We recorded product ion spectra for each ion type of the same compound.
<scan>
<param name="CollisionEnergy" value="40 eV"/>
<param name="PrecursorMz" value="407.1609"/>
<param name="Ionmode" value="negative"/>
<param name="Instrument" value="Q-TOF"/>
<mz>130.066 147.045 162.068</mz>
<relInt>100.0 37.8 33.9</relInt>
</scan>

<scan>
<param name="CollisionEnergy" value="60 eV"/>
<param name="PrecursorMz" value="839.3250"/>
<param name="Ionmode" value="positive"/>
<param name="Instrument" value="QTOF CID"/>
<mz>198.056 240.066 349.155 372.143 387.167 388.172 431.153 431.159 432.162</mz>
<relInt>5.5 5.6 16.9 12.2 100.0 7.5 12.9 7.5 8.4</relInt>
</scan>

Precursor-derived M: 408.1682 from 407.1609 as [M-H]-; 408.1679 from 839.3250 as [2M+Na]+.
Q: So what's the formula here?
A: C23H24N2O5
Q: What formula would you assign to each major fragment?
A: from the [M-H]- precursor, 162.068 C10H10O2-; 147.045 C9H7O2-; 130.066 C9H8N-
Q: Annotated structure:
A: N1(C(=O)c2cc3ccccc3n2C)CCc2cc(OC)c(OC)cc2C1CC(=O)O
